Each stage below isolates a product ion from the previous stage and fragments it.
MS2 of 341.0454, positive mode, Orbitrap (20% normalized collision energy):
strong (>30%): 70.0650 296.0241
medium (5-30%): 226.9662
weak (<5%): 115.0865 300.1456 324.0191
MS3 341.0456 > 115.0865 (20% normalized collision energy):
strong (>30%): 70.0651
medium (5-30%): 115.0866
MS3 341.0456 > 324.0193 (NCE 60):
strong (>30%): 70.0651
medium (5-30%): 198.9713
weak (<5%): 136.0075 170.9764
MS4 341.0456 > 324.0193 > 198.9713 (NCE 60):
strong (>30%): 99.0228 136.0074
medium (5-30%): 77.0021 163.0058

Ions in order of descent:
C15H15Cl2N2O3+ -(C10H4Cl2O2)-> C5H11N2O+
C15H15Cl2N2O3+ -(H3N)-> C15H12Cl2NO3+ -(C6H7NO2)-> C9H5Cl2O+
Question: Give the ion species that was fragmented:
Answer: [M+H]+
Question: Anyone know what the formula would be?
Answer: C15H14Cl2N2O3
Question: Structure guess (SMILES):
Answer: NC(=O)C1CCCN1C(=O)Cc1coc2c(Cl)c(Cl)ccc12
